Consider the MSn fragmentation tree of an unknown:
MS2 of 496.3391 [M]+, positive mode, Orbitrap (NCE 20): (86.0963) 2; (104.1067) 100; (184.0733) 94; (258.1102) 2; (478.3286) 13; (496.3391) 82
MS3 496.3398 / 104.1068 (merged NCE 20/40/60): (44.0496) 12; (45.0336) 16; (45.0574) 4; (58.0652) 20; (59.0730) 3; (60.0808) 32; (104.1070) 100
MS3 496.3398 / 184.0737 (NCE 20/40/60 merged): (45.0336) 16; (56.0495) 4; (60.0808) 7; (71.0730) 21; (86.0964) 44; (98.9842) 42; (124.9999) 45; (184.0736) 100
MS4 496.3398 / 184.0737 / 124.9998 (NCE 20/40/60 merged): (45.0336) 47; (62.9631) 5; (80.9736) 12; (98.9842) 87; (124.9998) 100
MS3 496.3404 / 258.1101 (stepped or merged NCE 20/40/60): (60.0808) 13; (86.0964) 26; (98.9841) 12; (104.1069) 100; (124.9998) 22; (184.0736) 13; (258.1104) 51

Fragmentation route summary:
C24H51NO7P+, minus C19H37O6P gives C5H14NO+
C24H51NO7P+, minus C19H36O3 gives C5H15NO4P+, minus C3H9N gives C2H6O4P+
C24H51NO7P+, minus C16H30O gives C8H21NO6P+
formula	C24H51NO7P+
class	Glycerophosphocholines
smiles	CCCCCCCCCCCCCCCC(=O)OCC(O)COP(=O)(O)OCC[N+](C)(C)C
